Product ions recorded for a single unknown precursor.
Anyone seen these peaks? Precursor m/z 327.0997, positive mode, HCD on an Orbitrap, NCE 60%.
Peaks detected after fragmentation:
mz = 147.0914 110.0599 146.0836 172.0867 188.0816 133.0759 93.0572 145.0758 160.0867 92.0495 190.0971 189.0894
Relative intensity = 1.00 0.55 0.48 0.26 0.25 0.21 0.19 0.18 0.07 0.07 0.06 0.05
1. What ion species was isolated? [M+H]+
2. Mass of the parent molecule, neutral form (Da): 326.0934
3. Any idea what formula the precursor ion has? C17H16ClN4O+
4. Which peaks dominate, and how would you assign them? 172.0867 C10H10N3+; 147.0914 C9H11N2+; 146.0836 C9H10N2+
5. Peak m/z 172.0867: C10H10N3+
6. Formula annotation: C17H15ClN4O
7. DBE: 12
8. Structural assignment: c1cc(Cl)cc(C=NNC(=O)c2c(C)nc3ccc(C)cn23)c1
9. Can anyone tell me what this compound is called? N'-(3-chlorobenzylidene)-2,6-dimethylimidazo[1,2-a]pyridine-3-carbohydrazide
